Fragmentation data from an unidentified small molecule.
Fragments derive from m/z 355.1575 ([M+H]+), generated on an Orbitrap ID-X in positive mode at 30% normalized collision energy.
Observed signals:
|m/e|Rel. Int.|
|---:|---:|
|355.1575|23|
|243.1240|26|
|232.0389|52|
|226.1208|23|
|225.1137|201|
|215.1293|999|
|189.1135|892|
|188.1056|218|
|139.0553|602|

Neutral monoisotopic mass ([M+H]+): 355.1575 - 1.0073 = 354.1502 Da
35 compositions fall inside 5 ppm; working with C19H19FN4O2 (+2.9 ppm; RDBE 12).
Product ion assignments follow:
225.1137 C13H13N4+, loss of C6H7FO2
215.1293 C12H15N4+, loss of C7H5FO2
189.1135 C10H13N4+, loss of C9H7FO2
188.1056 C10H12N4+, loss of C9H8FO2
139.0553 C8H8FO+, loss of C11H12N4O
Which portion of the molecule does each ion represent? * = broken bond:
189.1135 *Nc1ccccc1-c1n[nH]c(CC)n1
188.1056 *Nc1ccccc1-c1n[nH]c(CC)n1
139.0553 *C(C)Oc1ccccc1F
Result: N-[2-(3-ethyl-1H-1,2,4-triazol-5-yl)phenyl]-2-(2-fluorophenoxy)propanamide | C19H19FN4O2 | CCc1nc(-c2ccccc2NC(=O)C(C)Oc2ccccc2F)n[nH]1
